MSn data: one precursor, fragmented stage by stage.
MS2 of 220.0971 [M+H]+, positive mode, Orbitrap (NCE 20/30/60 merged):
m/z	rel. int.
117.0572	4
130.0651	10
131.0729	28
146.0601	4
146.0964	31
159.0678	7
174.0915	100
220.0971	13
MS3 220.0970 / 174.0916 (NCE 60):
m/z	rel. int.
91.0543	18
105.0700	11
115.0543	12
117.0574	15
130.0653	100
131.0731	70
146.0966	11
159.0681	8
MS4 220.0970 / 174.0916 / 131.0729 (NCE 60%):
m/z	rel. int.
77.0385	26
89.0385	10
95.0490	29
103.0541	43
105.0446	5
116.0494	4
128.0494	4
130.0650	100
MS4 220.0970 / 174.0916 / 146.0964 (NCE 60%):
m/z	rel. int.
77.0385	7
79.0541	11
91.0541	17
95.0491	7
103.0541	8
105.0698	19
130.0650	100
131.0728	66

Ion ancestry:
C12H14NO3+, minus CH2O2 gives C11H12NO+, minus C2H3O gives C9H9N+
C12H14NO3+, minus CH2O2 gives C11H12NO+, minus CO gives C10H12N+
Empirical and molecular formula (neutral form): C12H13NO3
Compound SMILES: CN1C(=O)CC(C)(C(=O)O)c2ccccc21
